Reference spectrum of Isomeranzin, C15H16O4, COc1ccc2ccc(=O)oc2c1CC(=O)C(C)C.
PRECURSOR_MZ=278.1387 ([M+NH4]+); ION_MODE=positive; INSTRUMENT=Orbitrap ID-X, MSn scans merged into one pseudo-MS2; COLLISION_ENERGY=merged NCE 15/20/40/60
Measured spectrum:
ProductMz	norm. int.	ion
51.023	10	C4H3+
77.038	15	C6H5+
95.049	10
103.054	34	C8H7+
131.049	86	C9H7O+
189.055	100	C11H9O3+
243.102	18	C15H15O3+
261.112	54	C15H17O4+
